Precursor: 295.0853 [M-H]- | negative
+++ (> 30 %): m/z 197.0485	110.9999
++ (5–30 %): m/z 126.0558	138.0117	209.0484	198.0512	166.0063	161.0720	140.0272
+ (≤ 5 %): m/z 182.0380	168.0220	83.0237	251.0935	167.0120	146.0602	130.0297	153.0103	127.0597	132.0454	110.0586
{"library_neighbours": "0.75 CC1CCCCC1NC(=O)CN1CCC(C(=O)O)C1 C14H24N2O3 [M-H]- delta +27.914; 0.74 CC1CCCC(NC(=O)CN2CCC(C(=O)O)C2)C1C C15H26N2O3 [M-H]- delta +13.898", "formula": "C14H17ClN2O3", "fragments": "209.0484 C10H10ClN2O-; 197.0485 C9H10ClN2O-; 166.0063 C8H5ClNO-; 161.0720 C9H9N2O-; 140.0272 C7H7ClN-; 138.0117 C7H5ClN-; 126.0558 C6H8NO2-; 110.9999 C6H4Cl-", "smiles": "O=C(CN1CCC(C(=O)O)C1)NCc1ccc(Cl)cc1", "instrument": "Bruker timsTOF Pro 2", "collision_energy": "40 eV", "ccs": "181.4"}
